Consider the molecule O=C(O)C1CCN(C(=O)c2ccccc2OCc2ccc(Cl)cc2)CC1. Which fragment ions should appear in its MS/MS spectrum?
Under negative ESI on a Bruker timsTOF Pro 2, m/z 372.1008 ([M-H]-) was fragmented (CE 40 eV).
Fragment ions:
{111.0007, 14}(C6H4Cl-) {120.0466, 13}(C7H6NO-) {128.0718, 52}(C6H10NO2-)
{186.0907, 9}(C12H12NO-) {188.1068, 32}(C12H14NO-) {204.1033, 9}(C12H14NO2-)
{230.0801, 11} {243.0216, 100}(C14H8ClO2-)
Collision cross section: 201.6
